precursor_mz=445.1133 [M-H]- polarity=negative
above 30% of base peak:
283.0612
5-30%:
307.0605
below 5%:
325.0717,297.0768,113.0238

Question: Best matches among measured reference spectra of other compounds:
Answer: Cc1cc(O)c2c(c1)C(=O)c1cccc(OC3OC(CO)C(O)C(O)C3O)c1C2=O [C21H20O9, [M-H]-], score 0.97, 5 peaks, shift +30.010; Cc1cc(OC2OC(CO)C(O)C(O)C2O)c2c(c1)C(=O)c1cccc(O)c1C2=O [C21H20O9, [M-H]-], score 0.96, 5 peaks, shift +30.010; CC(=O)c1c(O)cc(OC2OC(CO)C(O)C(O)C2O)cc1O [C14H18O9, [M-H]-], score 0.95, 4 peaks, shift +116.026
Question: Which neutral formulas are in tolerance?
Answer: C18H22Cl2F2N6O (+1.2 ppm), C22H22O10 (-1.6 ppm), C12H24Cl2N8O6 (+2.2 ppm); 160 CHNOPSFCl formulas within 5 ppm
Question: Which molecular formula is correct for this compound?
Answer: C22H22O10
Question: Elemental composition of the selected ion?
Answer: C22H21O10-
Question: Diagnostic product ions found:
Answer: 113.0238 = hexuronic-acid or hexose ring fragment
Question: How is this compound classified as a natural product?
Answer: Polyketides > Polycyclic aromatic polyketides
Question: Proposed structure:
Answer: COc1cc(OC2OC(CO)C(O)C(O)C2O)c2c(c1)C(=O)c1cc(C)cc(O)c1C2=O
Question: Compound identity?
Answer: Rheochrysin
Question: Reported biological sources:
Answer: Fallopia multiflora, Dermocybe canaria, among others
Question: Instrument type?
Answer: Orbitrap ID-X
Question: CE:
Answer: 20% (normalized)
